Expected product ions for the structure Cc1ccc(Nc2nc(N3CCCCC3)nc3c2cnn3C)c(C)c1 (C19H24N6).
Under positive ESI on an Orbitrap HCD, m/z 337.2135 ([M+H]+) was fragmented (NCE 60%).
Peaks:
69.0696	12
84.0805	12
105.0697	13
111.0914	8
130.0650	21
148.0616	7
212.1059	7
226.1215	7
227.1292	13
237.1011	20
252.1243	100
269.1511	23
281.1512	38
307.1669	34
335.1983	26
337.2140	30
